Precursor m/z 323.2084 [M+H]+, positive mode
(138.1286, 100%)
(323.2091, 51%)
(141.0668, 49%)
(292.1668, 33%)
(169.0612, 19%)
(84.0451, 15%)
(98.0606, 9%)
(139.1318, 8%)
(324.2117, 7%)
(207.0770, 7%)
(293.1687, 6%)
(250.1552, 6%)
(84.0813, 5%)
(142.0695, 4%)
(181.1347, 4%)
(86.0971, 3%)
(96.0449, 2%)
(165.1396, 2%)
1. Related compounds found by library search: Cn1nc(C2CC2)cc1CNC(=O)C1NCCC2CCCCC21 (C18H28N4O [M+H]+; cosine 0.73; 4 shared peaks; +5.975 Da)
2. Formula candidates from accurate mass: C13H27FN4O4 (-1.6 ppm), C16H26N4O3 (+2.0 ppm), C14H28F2N4S (+2.6 ppm), C15H31ClN2O3 (-3.7 ppm); 17 CHNOPSFCl formulas within 10 ppm
3. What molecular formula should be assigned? C16H26N4O3
4. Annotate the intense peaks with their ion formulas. 292.1668 C15H22N3O3+, 250.1552 C13H20N3O2+, 207.0770 C10H11N2O3+, 169.0612 C7H9N2O3+, 141.0668 C6H9N2O2+, 138.1286 C9H16N+, 98.0606 C5H8NO+, 84.0451 C4H6NO+
5. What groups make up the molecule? imide, tertiary amine, urea, piperidine
6. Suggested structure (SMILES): CN1C(=O)CCC(NC(=O)NC2CC(N3CCCCC3)C2)C1=O
7. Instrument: Bruker timsTOF Pro 2
8. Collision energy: 40 eV
9. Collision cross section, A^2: 178.3
